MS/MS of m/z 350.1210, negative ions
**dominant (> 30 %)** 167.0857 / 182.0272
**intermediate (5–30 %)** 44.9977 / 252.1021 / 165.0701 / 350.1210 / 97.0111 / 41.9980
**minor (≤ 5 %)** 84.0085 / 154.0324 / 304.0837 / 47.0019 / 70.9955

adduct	[M-H]-
neutral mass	351.1293
formula	C21H21NO2S
fragments	252.1021 C16H14NO2-; 182.0272 C8H8NO2S-; 167.0857 C13H11-; 165.0701 C13H9-; 154.0324 C7H8NOS-; 97.0111 C5H5S-; 84.0085 C3H2NO2-; 41.9980 CNO-
smiles	Cc1ccsc1C(O)CNC(=O)C(c1ccccc1)c1ccccc1
instrument	Orbitrap ID-X
collision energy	merged NCE 15/20/60
